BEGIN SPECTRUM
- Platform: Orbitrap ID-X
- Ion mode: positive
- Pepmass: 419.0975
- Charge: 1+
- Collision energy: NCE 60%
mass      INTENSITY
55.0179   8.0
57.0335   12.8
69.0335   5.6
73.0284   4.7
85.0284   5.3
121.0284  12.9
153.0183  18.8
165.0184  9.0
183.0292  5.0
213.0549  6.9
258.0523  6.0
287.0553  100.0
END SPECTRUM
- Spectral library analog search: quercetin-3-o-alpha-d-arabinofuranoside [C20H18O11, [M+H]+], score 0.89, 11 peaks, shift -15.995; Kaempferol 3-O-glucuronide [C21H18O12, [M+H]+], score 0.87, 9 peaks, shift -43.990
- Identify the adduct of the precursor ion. [M+H]+
- Formulas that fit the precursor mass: C15H15N8O5P (-0.2 ppm), C20H18O10 (+0.5 ppm), C14H19N4O9P (+3.0 ppm), C23H16FN2O3P (+4.7 ppm), C22H18N4OS2 (-4.7 ppm); 133 CHNOPSFCl formulas within 5 ppm
- Molecular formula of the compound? C20H18O10
- Predicted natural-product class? Shikimates and Phenylpropanoids; Flavonoids; Flavonols
- Present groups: phenol, alcohol, benzene ring
- Can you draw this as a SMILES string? O=c1c(OC2OC(CO)C(O)C2O)c(-c2ccc(O)cc2)oc2cc(O)cc(O)c12
- Title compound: Juglanin
- Reported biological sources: Rosa gallica, Polygonum aviculare, Phlebodium decumanum, among others
